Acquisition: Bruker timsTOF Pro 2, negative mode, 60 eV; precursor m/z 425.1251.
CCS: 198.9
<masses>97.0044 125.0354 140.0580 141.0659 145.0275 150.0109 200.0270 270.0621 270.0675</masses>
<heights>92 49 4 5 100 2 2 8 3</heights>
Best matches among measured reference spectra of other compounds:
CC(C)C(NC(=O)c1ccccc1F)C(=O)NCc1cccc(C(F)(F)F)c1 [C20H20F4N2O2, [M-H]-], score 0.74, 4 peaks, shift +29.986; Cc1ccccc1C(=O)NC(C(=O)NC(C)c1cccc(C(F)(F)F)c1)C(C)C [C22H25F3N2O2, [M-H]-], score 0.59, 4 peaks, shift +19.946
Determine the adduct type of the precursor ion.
[M-H]-
State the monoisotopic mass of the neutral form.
426.1322
Formulas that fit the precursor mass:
C21H22ClF3N2O2 (+0.4 ppm), C19H18F4N4O3 (+2.0 ppm), C19H24F2N4OS2 (-8.4 ppm); 228 CHNOPSFCl formulas within 10 ppm
Molecular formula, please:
C21H22ClF3N2O2
Interpret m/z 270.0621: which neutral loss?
C9H12Cl
Anyone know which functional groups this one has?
amide; benzene ring; trifluoromethyl; aryl chloride
Which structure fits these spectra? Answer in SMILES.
c1(C(F)(F)F)cccc(C(C)NC(=O)C(NC(=O)c2ccccc2Cl)C(C)C)c1
